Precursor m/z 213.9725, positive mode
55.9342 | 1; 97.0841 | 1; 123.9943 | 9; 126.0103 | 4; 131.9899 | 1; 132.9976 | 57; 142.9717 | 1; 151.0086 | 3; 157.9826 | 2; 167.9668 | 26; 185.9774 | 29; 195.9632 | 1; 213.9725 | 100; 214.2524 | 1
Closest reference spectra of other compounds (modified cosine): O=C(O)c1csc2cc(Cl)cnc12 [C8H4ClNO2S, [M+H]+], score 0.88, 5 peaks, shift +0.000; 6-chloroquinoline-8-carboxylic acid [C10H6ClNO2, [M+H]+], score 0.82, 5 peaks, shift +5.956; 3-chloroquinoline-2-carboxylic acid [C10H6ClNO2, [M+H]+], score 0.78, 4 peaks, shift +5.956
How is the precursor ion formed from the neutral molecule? [M+H]+
Molecular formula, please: C8H4ClNO2S
What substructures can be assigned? carboxylic acid, benzene ring, thiazole, aryl chloride
SMILES: O=C(O)c1nc2cc(Cl)ccc2s1
Instrument: Orbitrap ID-X
CE: merged NCE 20/45/60
